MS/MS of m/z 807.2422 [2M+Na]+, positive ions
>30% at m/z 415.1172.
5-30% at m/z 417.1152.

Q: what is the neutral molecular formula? C16H20N6O4S. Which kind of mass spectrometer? Bruker timsTOF Pro 2. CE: 40 eV. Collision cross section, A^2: 269.0.
